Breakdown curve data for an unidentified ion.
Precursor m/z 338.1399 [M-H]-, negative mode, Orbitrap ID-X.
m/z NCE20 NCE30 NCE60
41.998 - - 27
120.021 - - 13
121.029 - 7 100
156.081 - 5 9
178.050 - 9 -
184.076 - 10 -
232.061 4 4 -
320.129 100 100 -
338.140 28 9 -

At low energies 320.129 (C20H18NO3-) dominates the spectrum; 121.029 (C7H5O2-) does so at high energies.
Which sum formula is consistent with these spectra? C20H21NO4. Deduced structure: COC(=O)c1ccc(C(=O)NCC2(O)CCc3ccccc3C2)cc1.
